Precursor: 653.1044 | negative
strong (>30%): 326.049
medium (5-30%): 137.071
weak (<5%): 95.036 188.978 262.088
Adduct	[2M-H]-
Formula	C12H14ClN5O2S
Precursor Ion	C24H27Cl2N10O4S2-
Smiles	Cc1ccc(S(=O)(=O)N2CCC(c3nn[nH]n3)C2)c(Cl)c1
Name	5-[1-(2-chloro-4-methylbenzenesulfonyl)pyrrolidin-3-yl]-2H-1,2,3,4-tetrazole
Instrument	Bruker timsTOF Pro 2
Collision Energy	60 eV
Ccs	226.4
